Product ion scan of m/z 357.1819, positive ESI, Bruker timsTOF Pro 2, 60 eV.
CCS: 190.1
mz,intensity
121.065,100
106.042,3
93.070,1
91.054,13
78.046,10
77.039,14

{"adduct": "[M+H]+", "formula": "C20H24N2O4", "groups": "amide; methoxy; tertiary amine; benzene ring", "smiles": "COc1ccc(CN(C)CC(=O)Nc2ccc3c(c2)OCCCO3)cc1"}
